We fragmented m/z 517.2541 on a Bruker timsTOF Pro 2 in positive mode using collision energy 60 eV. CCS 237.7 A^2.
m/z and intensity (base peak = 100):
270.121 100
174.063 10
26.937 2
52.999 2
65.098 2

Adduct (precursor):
[2M+Na]+
Elemental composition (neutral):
C13H17N3O2
Exercise: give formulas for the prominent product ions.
270.121 C13H17N3NaO2+; 174.063 C7H9N3NaO+
Give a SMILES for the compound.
O=C(Nc1nccn(C2CC2)c1=O)C1CCCC1
